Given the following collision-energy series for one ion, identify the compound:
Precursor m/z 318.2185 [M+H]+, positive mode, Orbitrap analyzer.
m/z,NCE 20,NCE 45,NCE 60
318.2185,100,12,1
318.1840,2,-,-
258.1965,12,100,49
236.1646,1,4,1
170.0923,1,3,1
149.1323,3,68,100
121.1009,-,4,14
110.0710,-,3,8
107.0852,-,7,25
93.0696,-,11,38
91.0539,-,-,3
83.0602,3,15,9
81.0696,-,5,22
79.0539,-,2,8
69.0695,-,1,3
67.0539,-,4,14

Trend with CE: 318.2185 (C18H28N3O2+) dominant early, 149.1323 (C11H17+) dominant late.
Label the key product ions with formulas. 258.1965 C16H24N3+, 149.1323 C11H17+, 121.1009 C9H13+, 107.0852 C8H11+, 93.0696 C7H9+, 83.0602 C4H7N2+, 81.0696 C6H9+. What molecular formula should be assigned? C18H27N3O2. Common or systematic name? M2 ion channel blocker. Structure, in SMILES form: N1=CC(CC(NCC23CC4CC(CC(C4)C2)C3)C(=O)OC)N=C1.
